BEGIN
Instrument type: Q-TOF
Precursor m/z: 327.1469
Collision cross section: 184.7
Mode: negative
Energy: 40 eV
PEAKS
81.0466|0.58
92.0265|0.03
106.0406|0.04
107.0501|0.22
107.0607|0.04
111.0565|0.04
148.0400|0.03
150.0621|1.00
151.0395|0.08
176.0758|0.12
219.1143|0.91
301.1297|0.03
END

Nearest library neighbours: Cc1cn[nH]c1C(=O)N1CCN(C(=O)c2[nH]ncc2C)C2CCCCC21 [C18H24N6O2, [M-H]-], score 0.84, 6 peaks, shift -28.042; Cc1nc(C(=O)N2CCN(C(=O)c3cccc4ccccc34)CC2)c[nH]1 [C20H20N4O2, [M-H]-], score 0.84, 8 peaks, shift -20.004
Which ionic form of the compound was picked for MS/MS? [M-H]-
Formulas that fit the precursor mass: C10H20N10OS (-0.2 ppm), C9H22ClFN8O2 (+1.1 ppm), C16H28Cl2F2 (+1.7 ppm), C17H20N4O3 (+1.9 ppm); 43 CHNOPSFCl formulas within 10 ppm
Anyone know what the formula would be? C17H20N4O3
Molecular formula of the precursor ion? C17H19N4O3-
Write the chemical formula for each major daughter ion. 219.1143 C12H15N2O2-, 111.0565 C5H7N2O-, 107.0501 C7H7O-, 106.0406 C5H4N3-, 81.0466 C4H5N2-
Suggested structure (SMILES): COc1cccc(C(=O)N2CCN(C(=O)c3nc[nH]c3C)CC2)c1
